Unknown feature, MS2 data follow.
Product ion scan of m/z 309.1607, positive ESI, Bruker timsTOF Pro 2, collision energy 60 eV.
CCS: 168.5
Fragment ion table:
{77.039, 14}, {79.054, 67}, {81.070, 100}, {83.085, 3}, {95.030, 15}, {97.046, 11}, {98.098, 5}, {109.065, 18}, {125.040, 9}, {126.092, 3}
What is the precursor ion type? [M+H]+. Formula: C16H21FN2O3. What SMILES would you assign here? NC(=O)C1CCCCC1NC(=O)CCOc1ccccc1F.
